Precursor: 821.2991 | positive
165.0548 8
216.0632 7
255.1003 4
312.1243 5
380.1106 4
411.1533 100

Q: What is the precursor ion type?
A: [2M+H]+
Q: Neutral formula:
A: C20H21F3N2O4
Q: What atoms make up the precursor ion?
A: C40H43F6N4O8+
Q: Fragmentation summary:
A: 380.1106 C19H17F3NO4+; 216.0632 C10H9F3NO+; 165.0548 C9H9O3+
Q: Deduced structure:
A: COc1cc(OC)cc(C(=O)N(C)Cc2ccc(C(=O)NCC(F)(F)F)cc2)c1
Q: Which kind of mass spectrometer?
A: Bruker timsTOF Pro 2
Q: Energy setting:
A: 20/40/60 eV combined
Q: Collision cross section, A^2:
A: 279.4
